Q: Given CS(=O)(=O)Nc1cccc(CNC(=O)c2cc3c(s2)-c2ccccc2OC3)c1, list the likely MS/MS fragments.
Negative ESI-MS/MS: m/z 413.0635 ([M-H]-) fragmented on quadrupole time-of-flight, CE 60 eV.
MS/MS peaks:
intense at m/z 187.0226 141.0345.
moderate at m/z 161.0069 80.9806 146.0480 76.9708 104.0512 159.0266.
faint at m/z 147.0556 117.0344 186.0143 225.0322 113.0395.
CCS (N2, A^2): 199.3
